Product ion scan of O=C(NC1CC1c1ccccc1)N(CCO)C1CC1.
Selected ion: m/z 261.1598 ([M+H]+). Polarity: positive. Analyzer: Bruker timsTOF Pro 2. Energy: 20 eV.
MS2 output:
134.0971 100 C9H12N+
102.0925 46 C5H12NO+
128.0714 29 C6H10NO2+
117.0706 24 C9H9+
91.0550 13 C7H7+
84.0820 8 C5H10N+
88.0407 4 C3H6NO2+
100.0767 4 C5H10NO+
